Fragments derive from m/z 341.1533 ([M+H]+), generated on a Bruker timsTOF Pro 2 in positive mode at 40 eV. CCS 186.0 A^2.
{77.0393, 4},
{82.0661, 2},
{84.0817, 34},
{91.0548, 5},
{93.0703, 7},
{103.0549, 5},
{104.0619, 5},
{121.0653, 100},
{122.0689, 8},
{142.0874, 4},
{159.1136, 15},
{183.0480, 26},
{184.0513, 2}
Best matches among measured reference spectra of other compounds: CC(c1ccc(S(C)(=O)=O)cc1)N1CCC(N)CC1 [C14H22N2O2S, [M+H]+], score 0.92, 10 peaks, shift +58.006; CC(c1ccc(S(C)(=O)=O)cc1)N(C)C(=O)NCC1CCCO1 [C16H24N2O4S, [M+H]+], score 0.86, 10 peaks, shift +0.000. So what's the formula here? C16H24N2O4S. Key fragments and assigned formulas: 183.0480 C9H11O2S+; 159.1136 C7H15N2O2+; 142.0874 C7H12NO2+; 104.0619 C8H8+; 103.0549 C8H7+; 93.0703 C7H9+; 91.0548 C7H7+; 84.0817 C5H10N+. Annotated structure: CC(c1ccc(S(C)(=O)=O)cc1)N1CCC(NC(=O)CO)CC1.
